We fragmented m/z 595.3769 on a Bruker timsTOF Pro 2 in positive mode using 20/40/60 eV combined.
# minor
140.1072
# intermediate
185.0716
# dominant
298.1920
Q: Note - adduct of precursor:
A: [2M+H]+
Q: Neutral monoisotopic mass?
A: 297.1841
Q: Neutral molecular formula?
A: C18H23N3O
Q: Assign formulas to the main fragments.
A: 298.1920 C18H24N3O+; 185.0716 C11H9N2O+
Q: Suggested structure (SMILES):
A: Cc1cc(C(=O)N2CCC(C)(C)CC2)ccc1-n1cccn1
